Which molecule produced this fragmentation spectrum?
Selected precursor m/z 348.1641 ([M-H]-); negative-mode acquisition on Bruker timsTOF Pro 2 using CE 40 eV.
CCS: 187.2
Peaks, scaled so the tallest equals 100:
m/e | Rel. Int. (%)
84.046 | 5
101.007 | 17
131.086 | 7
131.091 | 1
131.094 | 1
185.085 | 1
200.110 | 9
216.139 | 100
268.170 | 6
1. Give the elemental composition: C19H27NO3S
2. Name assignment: 2-(oxane-4-sulfinyl)-N-[1-(5,6,7,8-tetrahydronaphthalen-2-yl)ethyl]acetamide
3. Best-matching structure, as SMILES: CC(NC(=O)CS(=O)C1CCOCC1)c1ccc2c(c1)CCCC2
